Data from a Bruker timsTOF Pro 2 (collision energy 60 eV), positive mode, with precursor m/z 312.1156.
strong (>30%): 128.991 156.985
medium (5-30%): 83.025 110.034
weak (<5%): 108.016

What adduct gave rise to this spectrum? [M+H-H2O]+
From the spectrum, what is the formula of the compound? C16H21ClFNO3
Please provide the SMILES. CC(C)(CNC(=O)c1cc(Cl)ccc1F)C1(O)CCOCC1
Record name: 5-chloro-2-fluoro-N-[2-(4-hydroxyoxan-4-yl)-2-methylpropyl]benzamide
